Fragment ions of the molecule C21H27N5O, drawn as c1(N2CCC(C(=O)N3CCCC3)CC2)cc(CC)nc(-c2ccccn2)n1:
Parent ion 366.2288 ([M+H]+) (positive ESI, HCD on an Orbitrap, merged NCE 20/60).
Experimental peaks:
m/e  height  ion
55.0542  4  C4H7+
72.0807  6  C4H10N+
98.0599  7  C5H8NO+
105.0447  3  C6H5N2+
166.1226  12  C10H16NO+
172.0869  4  C10H10N3+
184.0869  7  C11H10N3+
185.0948  5  C11H11N3+
186.1026  3  C11H12N3+
213.1134  60  C12H13N4+
214.1213  3  C12H14N4+
239.1292  9  C14H15N4+
266.1525  5
267.1604  28  C16H19N4+
295.1554  18  C17H19N4O+
366.2284  100  C21H28N5O+
